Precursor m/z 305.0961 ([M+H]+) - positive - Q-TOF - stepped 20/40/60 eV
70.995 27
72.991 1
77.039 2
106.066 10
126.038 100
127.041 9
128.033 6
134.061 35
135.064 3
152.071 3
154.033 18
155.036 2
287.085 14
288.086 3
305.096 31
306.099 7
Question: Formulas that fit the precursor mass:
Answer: C7H18ClFN6O2S (+1.2 ppm), C15H16N2O3S (+2.2 ppm), C13H18F2N2S2 (+2.9 ppm), C8H17FN2O9 (-9.8 ppm); 59 CHNOPSFCl formulas within 10 ppm
Question: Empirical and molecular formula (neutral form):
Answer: C15H16N2O3S
Question: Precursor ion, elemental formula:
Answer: C15H17N2O3S+
Question: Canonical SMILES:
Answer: CCc1nc(CC(=O)Nc2ccc(C)c(C(=O)O)c2)cs1
Question: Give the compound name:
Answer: 5-[2-(2-ethyl-1,3-thiazol-4-yl)acetamido]-2-methylbenzoic acid
